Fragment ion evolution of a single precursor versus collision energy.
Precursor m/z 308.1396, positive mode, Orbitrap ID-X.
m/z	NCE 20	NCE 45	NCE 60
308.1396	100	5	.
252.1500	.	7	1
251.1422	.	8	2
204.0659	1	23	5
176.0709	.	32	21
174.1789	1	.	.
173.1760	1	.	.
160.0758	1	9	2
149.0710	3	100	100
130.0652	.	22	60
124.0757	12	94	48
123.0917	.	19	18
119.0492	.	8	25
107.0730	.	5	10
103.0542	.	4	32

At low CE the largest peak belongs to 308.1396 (C18H18N3O2+); by high CE, 149.0710 (C8H9N2O+) is largest.
ADDUCT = [M+H]+
FRAGMENTS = 149.0710 C8H9N2O+; 130.0652 C9H8N+; 123.0917 C7H11N2+; 107.0730 C7H9N+
FORMULA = C18H17N3O2
SMILES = Cc1ccc(-c2ocnc2C(=O)Nc2cc(C)nc(C)c2)cc1
